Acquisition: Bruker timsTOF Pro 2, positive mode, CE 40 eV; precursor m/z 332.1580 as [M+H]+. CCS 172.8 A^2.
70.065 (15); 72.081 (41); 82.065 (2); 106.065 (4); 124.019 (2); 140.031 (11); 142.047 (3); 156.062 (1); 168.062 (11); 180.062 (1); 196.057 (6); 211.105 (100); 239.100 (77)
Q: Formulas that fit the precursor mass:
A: C18H19F2N3O (+3.3 ppm), C12H22ClN7O2 (-4.9 ppm), C11H16F3N9 (+8.0 ppm), C9H23ClFN7O3 (-8.4 ppm); 42 CHNOPSFCl formulas within 10 ppm
Q: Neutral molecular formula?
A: C18H19F2N3O
Q: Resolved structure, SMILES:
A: CN(CCc1ccccn1)C1CCN(c2c(F)cccc2F)C1=O
Q: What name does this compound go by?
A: 1-(2,6-difluorophenyl)-3-{methyl[2-(pyridin-2-yl)ethyl]amino}pyrrolidin-2-one
